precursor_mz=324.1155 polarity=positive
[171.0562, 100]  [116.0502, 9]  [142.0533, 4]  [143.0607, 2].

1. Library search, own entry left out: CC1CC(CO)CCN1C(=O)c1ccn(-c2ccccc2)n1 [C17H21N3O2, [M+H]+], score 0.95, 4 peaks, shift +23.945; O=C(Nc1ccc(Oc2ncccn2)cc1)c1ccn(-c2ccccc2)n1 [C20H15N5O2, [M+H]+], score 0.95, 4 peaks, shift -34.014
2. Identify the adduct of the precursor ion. [M+H]+
3. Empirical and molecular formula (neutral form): C18H14FN3O2
4. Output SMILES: c1cccc(-n2ccc(C(=O)N3CCOc4ccc(F)cc43)n2)c1
5. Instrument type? Bruker timsTOF Pro 2
6. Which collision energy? 40 eV
7. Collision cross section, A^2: 173.7
